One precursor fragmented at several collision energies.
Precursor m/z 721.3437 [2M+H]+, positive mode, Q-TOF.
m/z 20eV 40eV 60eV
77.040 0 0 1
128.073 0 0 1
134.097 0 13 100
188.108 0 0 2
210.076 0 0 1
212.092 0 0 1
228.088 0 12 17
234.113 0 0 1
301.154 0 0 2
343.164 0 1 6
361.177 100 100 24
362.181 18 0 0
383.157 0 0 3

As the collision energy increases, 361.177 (C19H25N2O5+) gives way to 134.097 (C9H12N+) as the dominant ion.
Fragments	361.177 C19H25N2O5+; 228.088 C10H14NO5+; 134.097 C9H12N+
Formula	C19H24N2O5
Smiles	Cc1cccc(N2CC(C(=O)N3CCOC(CC(=O)O)C3)CC2=O)c1C
